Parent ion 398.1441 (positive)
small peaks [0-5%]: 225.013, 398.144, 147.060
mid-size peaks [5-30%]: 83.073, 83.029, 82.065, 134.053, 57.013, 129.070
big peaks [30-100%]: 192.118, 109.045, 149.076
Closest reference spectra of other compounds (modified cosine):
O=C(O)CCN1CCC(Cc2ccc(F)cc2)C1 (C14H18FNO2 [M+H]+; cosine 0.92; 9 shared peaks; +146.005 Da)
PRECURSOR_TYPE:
[M+H]+
Exact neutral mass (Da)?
397.1373
Possible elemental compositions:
C9H20ClF4N9O2 (+0.9 ppm), C20H20FN5OS (-1.1 ppm), C16H26Cl2F5N (+1.5 ppm), C16H23ClF3N3O3 (-3.0 ppm), C13H26F3NO7S (-3.5 ppm); 62 CHNOPSFCl formulas within 5 ppm
What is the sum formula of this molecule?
C20H20FN5OS
Peak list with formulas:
192.118 C12H15FN+, 149.076 C10H10F+, 109.045 C7H6F+, 83.073 C5H9N+, 82.065 C5H8N+
Putative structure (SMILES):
Cn1c(=O)c2sccc2n2c(CN3CCC(Cc4ccc(F)cc4)C3)nnc12
Instrument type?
Orbitrap ID-X, MSn scans merged into one pseudo-MS2
CE:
merged NCE 15/20/30/40/60
